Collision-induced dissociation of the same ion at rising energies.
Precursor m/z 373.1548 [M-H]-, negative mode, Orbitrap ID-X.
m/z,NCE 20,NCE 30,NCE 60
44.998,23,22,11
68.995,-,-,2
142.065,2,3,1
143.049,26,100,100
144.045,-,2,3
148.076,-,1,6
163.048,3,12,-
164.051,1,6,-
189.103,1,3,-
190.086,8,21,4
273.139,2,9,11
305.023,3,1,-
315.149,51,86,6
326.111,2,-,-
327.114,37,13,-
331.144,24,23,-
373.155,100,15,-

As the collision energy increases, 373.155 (C23H21N2O3-) gives way to 143.049 (C10H7O-) as the dominant ion.
Fragments	331.144 C21H19N2O2-; 327.114 C21H15N2O2-; 315.149 C21H19N2O-; 273.139 C19H17N2-; 190.086 C11H12NO2-; 143.049 C10H7O-
Formula	C23H22N2O3
Smiles	CC(=O)N1CCCc2ccc(NC(=O)COc3ccc4ccccc4c3)cc21
